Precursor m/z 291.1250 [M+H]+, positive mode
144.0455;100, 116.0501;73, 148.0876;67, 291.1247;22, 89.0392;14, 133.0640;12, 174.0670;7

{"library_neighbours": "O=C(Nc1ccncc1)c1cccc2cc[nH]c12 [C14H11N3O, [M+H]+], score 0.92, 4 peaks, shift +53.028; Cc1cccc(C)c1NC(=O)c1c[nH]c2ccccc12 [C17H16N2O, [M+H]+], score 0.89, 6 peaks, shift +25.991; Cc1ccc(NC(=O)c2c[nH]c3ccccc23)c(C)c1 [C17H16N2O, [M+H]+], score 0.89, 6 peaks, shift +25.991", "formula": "C17H14N4O", "fragments": "148.0876 C8H10N3+; 144.0455 C9H6NO+; 116.0501 C8H6N+", "smiles": "Cn1c(NC(=O)c2cccc3cc[nH]c23)nc2ccccc21", "instrument": "Bruker timsTOF Pro 2", "collision_energy": "20/40/60 eV combined"}
